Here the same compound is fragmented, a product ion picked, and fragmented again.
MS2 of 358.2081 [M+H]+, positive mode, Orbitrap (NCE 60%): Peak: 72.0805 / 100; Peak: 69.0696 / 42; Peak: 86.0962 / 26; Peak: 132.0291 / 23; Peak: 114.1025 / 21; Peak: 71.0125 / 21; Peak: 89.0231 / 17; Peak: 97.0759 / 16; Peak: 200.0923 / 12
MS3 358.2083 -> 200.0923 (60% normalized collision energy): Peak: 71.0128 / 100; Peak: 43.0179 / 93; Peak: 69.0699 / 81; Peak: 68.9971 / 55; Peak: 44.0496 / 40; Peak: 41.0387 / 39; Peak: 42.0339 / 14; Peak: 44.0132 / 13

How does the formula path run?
C15H28N5O5+ -(C6H14N4O)-> C9H14NO4+
{"formula": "C15H27N5O5", "class": "Oxirane carboxylic acids and derivatives", "smiles": "OC(=O)C1OC1C(=O)NC(CC(C)C)C(=O)NCCCCN=C(N)N"}
